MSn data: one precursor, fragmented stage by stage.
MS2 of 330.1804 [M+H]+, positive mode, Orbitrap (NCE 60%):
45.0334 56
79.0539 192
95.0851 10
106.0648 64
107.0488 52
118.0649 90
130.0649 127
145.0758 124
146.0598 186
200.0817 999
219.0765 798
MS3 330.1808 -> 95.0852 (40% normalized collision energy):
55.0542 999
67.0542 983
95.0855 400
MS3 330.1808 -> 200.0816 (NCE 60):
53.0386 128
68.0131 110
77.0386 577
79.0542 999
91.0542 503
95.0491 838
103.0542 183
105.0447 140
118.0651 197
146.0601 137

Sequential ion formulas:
C18H24N3O3+ -(C11H13N3O3)-> C7H11+
C18H24N3O3+ -(C7H14O2)-> C11H10N3O+
{"formula": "C18H23N3O3", "smiles": "CCC1(C)COCCN1C(=O)c1cc(=O)n(-c2ccc(C)cc2)[nH]1"}
